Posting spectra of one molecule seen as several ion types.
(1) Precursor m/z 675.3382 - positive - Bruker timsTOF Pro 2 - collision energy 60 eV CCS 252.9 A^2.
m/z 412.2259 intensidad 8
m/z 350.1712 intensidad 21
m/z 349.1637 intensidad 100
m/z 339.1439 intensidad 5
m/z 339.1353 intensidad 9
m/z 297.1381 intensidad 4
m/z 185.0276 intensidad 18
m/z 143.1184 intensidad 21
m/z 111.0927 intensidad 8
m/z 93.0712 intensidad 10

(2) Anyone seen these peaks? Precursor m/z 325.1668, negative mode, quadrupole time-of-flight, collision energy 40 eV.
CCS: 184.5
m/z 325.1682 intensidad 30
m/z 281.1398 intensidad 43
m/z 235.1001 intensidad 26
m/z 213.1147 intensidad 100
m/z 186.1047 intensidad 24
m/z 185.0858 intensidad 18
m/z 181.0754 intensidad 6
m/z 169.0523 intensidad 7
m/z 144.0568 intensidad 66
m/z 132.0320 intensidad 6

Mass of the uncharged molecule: 326.1745 from 675.3382 as [2M+Na]+; 326.1741 from 325.1668 as [M-H]-.
{"formula": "C18H22N4O2", "fragments": "from the [2M+Na]+ precursor, 349.1637 C18H22N4NaO2+", "name": "5-methyl-N-[3-(pyrrolidin-1-yl)quinoxalin-2-yl]oxolane-3-carboxamide", "smiles": "CC1CC(C(=O)Nc2nc3ccccc3nc2N2CCCC2)CO1"}
